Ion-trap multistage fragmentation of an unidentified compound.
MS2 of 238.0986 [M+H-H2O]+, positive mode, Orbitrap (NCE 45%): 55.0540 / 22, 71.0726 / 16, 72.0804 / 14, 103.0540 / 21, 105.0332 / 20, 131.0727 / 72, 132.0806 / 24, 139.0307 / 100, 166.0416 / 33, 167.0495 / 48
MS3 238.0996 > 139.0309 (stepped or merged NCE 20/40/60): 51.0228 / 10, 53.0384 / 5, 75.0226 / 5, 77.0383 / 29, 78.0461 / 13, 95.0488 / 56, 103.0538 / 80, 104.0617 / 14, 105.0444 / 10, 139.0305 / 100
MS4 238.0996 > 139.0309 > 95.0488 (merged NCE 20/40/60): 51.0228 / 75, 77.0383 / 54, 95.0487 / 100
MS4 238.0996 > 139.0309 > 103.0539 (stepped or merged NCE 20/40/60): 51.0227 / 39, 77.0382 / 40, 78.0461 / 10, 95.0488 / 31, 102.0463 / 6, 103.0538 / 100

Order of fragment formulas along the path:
C13H17ClNO+ -(C5H9NO)-> C8H8Cl+ -(ClH)-> C8H7+
1. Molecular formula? C13H18ClNO2
2. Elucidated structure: CC1NC(C)(C)COC1(O)c1cccc(Cl)c1
3. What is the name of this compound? Radafaxine
